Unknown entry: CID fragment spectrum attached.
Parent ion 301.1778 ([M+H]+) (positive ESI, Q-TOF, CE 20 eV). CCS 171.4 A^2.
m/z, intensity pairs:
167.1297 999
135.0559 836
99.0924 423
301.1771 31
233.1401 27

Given [M+H]+, one obtains M = 301.1778 - 1.0073 = 300.1705 Da.
Exam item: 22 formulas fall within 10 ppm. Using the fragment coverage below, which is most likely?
C7H22ClFN10 +1.3 ppm, 99%
C12H21FN6O2 -1.6 ppm, 99%
C15H20N6O +2.2 ppm, 100%
Equal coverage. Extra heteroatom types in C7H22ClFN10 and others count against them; C15H20N6O stands (+2.2 ppm, RDBE 9).
Diagnostic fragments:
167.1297 C8H15N4+, loss of C7H6N2O
135.0559 C7H7N2O+, loss of C8H14N4
99.0924 C5H11N2+, loss of C10H10N4O
Proposed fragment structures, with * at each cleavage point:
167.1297 *N1CCN(C)C(c2ncc[nH]2)C1
135.0559 *C(=O)Nc1cncc(C)c1
99.0924 *C1CN(*)CCN1C
Best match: 3-(1H-imidazol-2-yl)-4-methyl-N-(5-methylpyridin-3-yl)piperazine-1-carboxamide (C15H20N6O), SMILES Cc1cncc(NC(=O)N2CCN(C)C(c3ncc[nH]3)C2)c1
